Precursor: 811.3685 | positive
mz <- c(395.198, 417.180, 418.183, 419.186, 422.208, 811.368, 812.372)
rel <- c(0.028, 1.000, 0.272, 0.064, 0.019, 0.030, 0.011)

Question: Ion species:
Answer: [2M+Na]+
Question: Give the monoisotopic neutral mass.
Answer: 394.1893
Question: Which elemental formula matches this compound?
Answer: C23H26N2O4
Question: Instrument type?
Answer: Bruker timsTOF Pro 2
Question: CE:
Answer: 20 eV
Question: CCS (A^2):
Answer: 279.5
